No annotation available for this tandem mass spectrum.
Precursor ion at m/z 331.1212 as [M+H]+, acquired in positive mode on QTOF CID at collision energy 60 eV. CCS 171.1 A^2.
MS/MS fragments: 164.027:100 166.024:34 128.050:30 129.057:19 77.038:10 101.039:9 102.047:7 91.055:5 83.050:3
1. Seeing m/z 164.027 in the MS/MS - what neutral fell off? C9H13NO2
2. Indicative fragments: 77.038 = phenyl
3. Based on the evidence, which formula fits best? C18H19ClN2O2
4. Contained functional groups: amide; benzene ring; indole; aryl chloride; alkyne
5. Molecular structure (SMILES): C(C(=O)NC(C#C)C1CCOCC1)c1c[nH]c2cccc(Cl)c12
